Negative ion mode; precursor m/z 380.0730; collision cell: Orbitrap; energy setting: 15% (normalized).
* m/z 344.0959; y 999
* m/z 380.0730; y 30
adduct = [M+Cl]-
candidate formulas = C18H19NO4S (+0.3 ppm), C11H14ClF2N9 (+2.1 ppm), C13H14F3N5O3 (-3.7 ppm), C13H19F4NO3S (+4.1 ppm); 38 CHNOPSFCl formulas within 5 ppm
formula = C18H19NO4S
precursor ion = C18H19ClNO4S-
fragments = 344.0959 C18H18NO4S-
neutral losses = ClH (hydrogen chloride) to 344.0959
smiles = Cc1cccc(S(=O)(=O)NCCC(O)c2cc3ccccc3o2)c1
